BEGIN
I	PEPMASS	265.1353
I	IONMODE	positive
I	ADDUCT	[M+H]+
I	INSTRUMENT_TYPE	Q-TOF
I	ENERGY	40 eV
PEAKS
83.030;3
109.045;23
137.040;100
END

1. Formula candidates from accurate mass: C11H18F2N2O3 (-2.0 ppm), C14H17FN2O2 (+2.3 ppm), C13H22ClFO2 (-4.6 ppm); 13 CHNOPSFCl formulas within 10 ppm
2. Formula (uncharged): C14H17FN2O2
3. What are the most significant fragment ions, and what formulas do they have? 137.040 C8H6FO+; 109.045 C7H6F+
4. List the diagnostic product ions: 109.045 = fluorobenzyl
5. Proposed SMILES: Cc1ccc(F)c(C(=O)N2CCCC(C(N)=O)C2)c1
